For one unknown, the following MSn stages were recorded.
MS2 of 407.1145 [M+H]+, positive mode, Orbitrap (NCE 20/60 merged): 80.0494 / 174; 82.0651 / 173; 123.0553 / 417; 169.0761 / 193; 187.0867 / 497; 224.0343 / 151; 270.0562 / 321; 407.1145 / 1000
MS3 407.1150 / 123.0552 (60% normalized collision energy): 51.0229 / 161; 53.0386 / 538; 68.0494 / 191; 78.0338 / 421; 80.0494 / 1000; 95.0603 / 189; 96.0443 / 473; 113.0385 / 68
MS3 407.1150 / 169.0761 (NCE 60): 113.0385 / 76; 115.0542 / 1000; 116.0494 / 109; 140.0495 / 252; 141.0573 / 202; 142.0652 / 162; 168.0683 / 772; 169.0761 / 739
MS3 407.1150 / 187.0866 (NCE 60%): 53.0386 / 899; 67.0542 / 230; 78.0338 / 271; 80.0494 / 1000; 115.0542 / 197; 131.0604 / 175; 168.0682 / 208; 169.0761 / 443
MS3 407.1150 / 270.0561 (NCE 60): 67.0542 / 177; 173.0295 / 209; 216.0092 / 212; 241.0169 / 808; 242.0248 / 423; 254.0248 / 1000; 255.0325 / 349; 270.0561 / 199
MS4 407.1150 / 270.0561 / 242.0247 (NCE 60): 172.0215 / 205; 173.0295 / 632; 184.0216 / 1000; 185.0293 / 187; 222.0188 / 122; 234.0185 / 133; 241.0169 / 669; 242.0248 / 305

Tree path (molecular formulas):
C19H18F3N4OS+, minus C13H11F3N2S gives C6H7N2O+
C19H18F3N4OS+, minus C8H9F3N2OS gives C11H9N2+
C19H18F3N4OS+, minus C8H7F3N2S gives C11H11N2O+
C19H18F3N4OS+, minus C6H7N3O gives C13H11F3NS+, minus C2H4 gives C11H7F3NS+
Q: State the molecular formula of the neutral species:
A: C19H17F3N4OS
Q: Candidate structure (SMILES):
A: NC(=O)c1cnccc1N1CCC(c2nc3cc(C(F)(F)F)ccc3s2)CC1
